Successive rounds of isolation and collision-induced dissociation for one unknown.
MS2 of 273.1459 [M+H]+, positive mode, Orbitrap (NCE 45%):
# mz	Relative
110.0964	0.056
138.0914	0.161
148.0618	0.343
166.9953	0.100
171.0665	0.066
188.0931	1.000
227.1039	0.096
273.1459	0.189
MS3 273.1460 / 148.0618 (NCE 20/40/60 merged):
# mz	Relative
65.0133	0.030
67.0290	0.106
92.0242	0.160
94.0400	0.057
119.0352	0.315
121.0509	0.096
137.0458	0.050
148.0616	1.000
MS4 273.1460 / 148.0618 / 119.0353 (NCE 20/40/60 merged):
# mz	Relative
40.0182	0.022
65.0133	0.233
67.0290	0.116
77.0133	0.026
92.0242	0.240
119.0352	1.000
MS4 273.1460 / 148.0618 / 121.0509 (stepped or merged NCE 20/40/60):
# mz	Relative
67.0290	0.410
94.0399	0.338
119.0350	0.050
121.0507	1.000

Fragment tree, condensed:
C13H17N6O+, minus C7H11NO gives C6H6N5+, minus CH3N gives C5H3N4+
C13H17N6O+, minus C7H11NO gives C6H6N5+, minus CHN gives C5H5N4+
1. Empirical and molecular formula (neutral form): C13H16N6O
2. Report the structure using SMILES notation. O=C1CCCN1C1CCN(c2ncnc3nc[nH]c23)C1
